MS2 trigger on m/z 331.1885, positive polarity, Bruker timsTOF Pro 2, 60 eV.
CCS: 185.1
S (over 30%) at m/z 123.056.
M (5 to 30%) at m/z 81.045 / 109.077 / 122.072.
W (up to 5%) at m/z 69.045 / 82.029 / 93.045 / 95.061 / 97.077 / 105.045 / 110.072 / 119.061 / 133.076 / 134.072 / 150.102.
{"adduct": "[M+H]+", "neutral_mass": "330.1804", "precursor_ion": "C16H23N6O2+", "fragments": "123.056 C6H7N2O+; 122.072 C6H8N3+; 110.072 C5H8N3+; 109.077 C6H9N2+; 105.045 C6H5N2+; 95.061 C5H7N2+; 93.045 C5H5N2+; 81.045 C4H5N2+", "formula": "C16H22N6O2", "rdbe": "9", "groups": "amide, lactam, pyrazole", "smiles": "CCn1nccc1C1NC(=O)CCC1NC(=O)c1cc(C)nn1C"}
